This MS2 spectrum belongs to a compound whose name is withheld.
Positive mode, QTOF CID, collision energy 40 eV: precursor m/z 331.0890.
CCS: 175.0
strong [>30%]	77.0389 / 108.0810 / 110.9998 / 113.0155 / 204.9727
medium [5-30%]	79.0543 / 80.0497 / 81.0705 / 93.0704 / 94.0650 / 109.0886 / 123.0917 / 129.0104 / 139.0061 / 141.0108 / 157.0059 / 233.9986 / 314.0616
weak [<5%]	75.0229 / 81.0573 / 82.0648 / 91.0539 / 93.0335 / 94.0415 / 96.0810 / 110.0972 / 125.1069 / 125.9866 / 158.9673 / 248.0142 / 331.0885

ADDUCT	[M+H]+
NEUTRAL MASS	330.0805
PRECURSOR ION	C14H20ClN2O3S+
FRAGMENTS	314.0616 C14H17ClNO3S+; 204.9727 C7H6ClO3S+; 113.0155 C6H6Cl+; 110.9998 C6H4Cl+; 109.0886 C7H11N+; 108.0810 C7H10N+; 79.0543 C6H7+; 77.0389 C6H5+
NEUTRAL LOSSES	H3N (ammonia) to 314.0616
DIAGNOSTIC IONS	77.0389 = phenyl
FORMULA	C14H19ClN2O3S
RDBE	6
GROUPS	methoxy, primary amine, sulfonamide, benzene ring, pyrrolidine, aryl chloride
SMILES	COc1ccc(Cl)cc1S(=O)(=O)N1CC2CCC(N)C2C1
NAME	2-(5-chloro-2-methoxybenzenesulfonyl)-octahydrocyclopenta[c]pyrrol-4-amine
